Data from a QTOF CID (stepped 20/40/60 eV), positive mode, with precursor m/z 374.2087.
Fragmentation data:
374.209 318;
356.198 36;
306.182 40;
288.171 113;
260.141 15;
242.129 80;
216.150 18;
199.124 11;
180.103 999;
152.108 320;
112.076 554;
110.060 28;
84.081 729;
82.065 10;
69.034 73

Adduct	[M+H]+
Formula	C20H27N3O4
Name	ethyl N-[3-(1-cyclopropanecarbonylpiperidine-3-amido)-2-methylphenyl]carbamate
Smiles	CCOC(=O)Nc1cccc(NC(=O)C2CCCN(C(=O)C3CC3)C2)c1C
